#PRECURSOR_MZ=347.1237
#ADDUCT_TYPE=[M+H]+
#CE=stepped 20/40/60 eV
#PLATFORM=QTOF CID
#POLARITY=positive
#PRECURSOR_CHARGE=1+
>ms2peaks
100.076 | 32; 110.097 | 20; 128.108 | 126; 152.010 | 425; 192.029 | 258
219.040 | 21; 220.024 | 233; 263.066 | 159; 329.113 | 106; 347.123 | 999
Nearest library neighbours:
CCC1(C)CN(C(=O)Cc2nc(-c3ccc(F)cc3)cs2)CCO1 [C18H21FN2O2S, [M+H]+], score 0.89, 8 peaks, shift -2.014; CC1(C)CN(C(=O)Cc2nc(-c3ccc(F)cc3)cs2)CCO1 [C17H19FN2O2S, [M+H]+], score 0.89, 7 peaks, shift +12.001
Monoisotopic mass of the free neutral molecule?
346.1151
Possible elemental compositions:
C18H19FN2O2S (+3.7 ppm), C15H23ClF4S (+5.5 ppm), C17H18F4O3 (-8.0 ppm); 87 CHNOPSFCl formulas within 10 ppm
What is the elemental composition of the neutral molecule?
C18H19FN2O2S
Can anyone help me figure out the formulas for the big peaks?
329.113 C18H18FN2OS+, 263.066 C13H12FN2OS+, 220.024 C11H7FNOS+, 192.029 C10H7FNS+, 128.108 C7H14NO+
Which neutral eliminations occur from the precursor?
H2O (water) to 329.113
How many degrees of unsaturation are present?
10
Can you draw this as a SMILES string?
O=C(Cc1nc(-c2ccc(F)cc2)cs1)N1CCOC2(CCC2)C1
